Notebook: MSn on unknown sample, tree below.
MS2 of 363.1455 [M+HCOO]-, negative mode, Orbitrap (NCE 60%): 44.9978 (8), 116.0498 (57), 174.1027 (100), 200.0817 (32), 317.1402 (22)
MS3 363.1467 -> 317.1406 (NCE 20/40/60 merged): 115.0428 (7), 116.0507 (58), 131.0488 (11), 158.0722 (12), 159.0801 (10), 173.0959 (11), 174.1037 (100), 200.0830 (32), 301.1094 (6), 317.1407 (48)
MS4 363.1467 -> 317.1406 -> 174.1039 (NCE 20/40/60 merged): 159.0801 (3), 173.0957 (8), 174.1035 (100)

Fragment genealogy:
C20H19N4O3- -(CH2O2)-> C19H17N4O- -(C9H5NO)-> C10H12N3-
{"formula": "C19H18N4O", "smiles": "CC(C)c1nc2ccc(NC(=O)c3cccc4[nH]ccc34)cc2[nH]1", "name": "EiM08-38465"}
